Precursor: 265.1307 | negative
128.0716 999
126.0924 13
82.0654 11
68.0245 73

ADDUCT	[M-H]-
CANDIDATE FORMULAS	C12H18N4O3 (+0.3 ppm), C9H19FN4O4 (-4.0 ppm), C12H21ClF2N2 (+6.9 ppm); 12 CHNOPSFCl formulas within 10 ppm
FORMULA	C12H18N4O3
FRAGMENTS	128.0716 C6H10NO2-; 68.0245 C2H2N3-
SMILES	O=C(O)C1CCCCN1C(=O)CCCn1cncn1
INSTRUMENT	Bruker timsTOF Pro 2
COLLISION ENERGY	40 eV
CCS	160.0
